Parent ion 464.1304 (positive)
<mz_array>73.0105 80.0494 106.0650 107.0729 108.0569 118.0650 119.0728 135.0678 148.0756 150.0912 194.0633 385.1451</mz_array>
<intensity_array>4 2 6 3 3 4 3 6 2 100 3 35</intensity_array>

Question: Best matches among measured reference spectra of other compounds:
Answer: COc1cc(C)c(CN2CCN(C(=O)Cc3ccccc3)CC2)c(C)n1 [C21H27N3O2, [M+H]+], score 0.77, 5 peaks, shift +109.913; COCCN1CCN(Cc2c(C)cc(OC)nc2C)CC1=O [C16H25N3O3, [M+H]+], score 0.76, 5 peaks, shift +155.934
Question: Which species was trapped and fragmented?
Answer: [M+H]+
Question: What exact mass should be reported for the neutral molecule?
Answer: 463.1236
Question: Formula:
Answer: C21H25N3O5S2
Question: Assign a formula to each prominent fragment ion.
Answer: 385.1451 C20H23N3O3S+, 150.0912 C9H12NO+, 135.0678 C8H9NO+, 106.0650 C7H8N+, 73.0105 C3H5S+
Question: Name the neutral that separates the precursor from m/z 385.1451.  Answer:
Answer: CH3O2S
Question: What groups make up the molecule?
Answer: amide, methoxy, aniline nitrogen, sulfonamide, thioether, benzene ring
Question: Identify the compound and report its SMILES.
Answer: COc1ccc(N(C(C)C(=O)NN=Cc2ccc(OC3CSC3)cc2)S(C)(=O)=O)cc1
Question: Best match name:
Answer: N-(4-methoxyphenyl)-N-(1-methyl-2-oxo-2-{2-[4-(3-thietanyloxy)benzylidene]hydrazino}ethyl)methanesulfonamide
Question: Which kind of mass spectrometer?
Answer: Orbitrap ID-X, MSn scans merged into one pseudo-MS2
Question: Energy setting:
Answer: NCE 15/20/40/60 merged
